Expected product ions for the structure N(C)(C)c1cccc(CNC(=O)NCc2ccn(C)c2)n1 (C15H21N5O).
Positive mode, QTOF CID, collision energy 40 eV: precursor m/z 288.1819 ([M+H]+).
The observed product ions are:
[78.0343/0.025 93.0582/0.029 94.0658/1.000 106.0660/0.120 135.0926/0.391 178.0982/0.055]
